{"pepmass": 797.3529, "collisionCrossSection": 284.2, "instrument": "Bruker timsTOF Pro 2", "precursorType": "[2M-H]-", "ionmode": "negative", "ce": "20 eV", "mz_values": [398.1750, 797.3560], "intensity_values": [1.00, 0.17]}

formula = C22H21N7O
fragments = 398.1750 C22H20N7O-
rdbe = 16
